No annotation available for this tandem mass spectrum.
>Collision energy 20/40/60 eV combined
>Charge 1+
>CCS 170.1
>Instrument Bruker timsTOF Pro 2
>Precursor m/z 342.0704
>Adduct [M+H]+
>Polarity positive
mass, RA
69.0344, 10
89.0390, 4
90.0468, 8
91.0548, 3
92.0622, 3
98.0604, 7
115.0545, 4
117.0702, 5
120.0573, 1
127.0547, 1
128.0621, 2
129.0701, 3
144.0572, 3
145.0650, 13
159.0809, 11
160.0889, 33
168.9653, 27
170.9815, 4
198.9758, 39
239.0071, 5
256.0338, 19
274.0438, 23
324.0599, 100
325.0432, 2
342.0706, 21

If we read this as [M+H]+, the neutral should be 342.0704 - 1.0073 = 341.0631 Da.
Allowing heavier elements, C15H20BrNO3 fits at +1.4 ppm (RDBE 6).
Diagnostic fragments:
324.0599 C15H19BrNO2+, loss of water (H2O)
274.0438 C11H17BrNO2+, loss of C4H4O
198.9758 C8H8BrO+, loss of C7H13NO2
168.9653 C7H6Br+, loss of C8H15NO3
160.0889 C11H12O+, loss of C4H9BrNO2
Substructure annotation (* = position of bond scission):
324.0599 *CC(CNC(=O)C1CC1)Cc1cc(Br)ccc1OC
274.0438 *NCC(CO)Cc1cc(Br)ccc1OC
198.9758 *Cc1cc(Br)ccc1OC
168.9653 *Cc1cc(Br)ccc1*
Identified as COc1ccc(Br)cc1CC(CO)CNC(=O)C1CC1 (molecular formula C15H20BrNO3).
